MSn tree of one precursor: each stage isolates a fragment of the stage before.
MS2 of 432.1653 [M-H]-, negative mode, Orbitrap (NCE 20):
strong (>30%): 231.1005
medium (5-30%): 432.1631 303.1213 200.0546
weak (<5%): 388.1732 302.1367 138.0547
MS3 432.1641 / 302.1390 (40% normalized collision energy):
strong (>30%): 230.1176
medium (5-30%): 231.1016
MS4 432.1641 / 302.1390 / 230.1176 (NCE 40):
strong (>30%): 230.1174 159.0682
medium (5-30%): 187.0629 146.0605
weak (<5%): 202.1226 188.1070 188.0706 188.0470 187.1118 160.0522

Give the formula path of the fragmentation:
C22H26NO8-, minus C5H6O4 gives C17H20NO4-, minus C3H4O2 gives C14H16NO2-
- Write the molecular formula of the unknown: C22H27NO8
- Predicted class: Carboxylic acids and derivatives
- Suggested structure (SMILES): O=c1cc(CCCC)c2ccc(OC(C)C(=O)NC(CCC(=O)O)C(=O)O)c(C)c2o1
- Which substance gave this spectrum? EiM07-16994
